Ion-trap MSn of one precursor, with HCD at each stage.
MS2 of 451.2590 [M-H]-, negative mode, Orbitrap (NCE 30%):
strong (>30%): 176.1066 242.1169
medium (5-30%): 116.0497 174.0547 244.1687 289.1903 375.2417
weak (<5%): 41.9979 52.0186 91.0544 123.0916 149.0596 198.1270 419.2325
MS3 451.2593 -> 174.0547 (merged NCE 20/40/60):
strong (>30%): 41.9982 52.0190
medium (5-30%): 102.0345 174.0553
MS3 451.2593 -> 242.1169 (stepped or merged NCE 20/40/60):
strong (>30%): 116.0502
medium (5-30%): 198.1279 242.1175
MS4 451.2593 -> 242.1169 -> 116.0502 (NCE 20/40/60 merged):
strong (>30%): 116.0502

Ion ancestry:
C27H35N2O4- -(C17H27NO2)-> C10H8NO2-
C27H35N2O4- -(C12H19NO2)-> C15H16NO2- -(C7H10O2)-> C8H6N-
What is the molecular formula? C27H36N2O4. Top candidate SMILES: COC(=O)C(Cc1ccccc1)NC(=O)C(CC(C)C)NC(=O)c1ccc(C(C)(C)C)cc1.
